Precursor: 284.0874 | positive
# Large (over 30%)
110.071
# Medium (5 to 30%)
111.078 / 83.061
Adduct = [M+H]+
Neutral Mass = 283.0791
Formula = C12H14FN3O2S
Fragments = 110.071 C5H8N3+; 83.061 C4H7N2+
Smiles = Cc1cc(NS(=O)(=O)c2cc(F)ccc2C)n(C)n1
Instrument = Bruker timsTOF Pro 2
Collision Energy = 40 eV
Ccs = 160.9
